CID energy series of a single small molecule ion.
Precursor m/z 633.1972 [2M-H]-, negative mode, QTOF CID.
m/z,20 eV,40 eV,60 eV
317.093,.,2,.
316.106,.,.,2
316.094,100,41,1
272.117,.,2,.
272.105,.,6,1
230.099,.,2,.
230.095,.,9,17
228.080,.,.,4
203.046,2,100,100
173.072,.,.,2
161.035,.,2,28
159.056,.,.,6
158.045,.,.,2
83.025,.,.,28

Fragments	316.094 C15H14N3O5-; 230.095 C12H12N3O2-; 83.025 C3H3N2O-
Formula	C15H15N3O5
Smiles	Cc1nc(-c2cccc(C(=O)N3CCOCC3C(=O)O)c2)no1
Name	4-[3-(5-methyl-1,2,4-oxadiazol-3-yl)benzoyl]morpholine-3-carboxylic acid
